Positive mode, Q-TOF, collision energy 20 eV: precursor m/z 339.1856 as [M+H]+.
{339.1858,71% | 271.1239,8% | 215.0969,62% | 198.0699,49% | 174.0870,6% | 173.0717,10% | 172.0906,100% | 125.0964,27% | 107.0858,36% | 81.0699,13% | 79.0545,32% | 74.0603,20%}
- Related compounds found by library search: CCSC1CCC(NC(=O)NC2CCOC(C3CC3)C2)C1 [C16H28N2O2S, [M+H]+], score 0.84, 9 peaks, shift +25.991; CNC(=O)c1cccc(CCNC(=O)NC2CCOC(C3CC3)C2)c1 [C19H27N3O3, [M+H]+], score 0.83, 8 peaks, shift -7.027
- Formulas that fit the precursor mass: C9H26N10S2 (0.0 ppm), C16H26N4O2S (+2.0 ppm), C11H21F3N8O (-2.1 ppm), C13H22N8O3 (-9.4 ppm); 37 CHNOPSFCl formulas within 10 ppm
- Neutral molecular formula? C16H26N4O2S
- Loss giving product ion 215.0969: C8H12O
- Structure, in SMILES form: CC(C)(C)c1nnc(CNC(=O)NC2CCOC(C3CC3)C2)s1
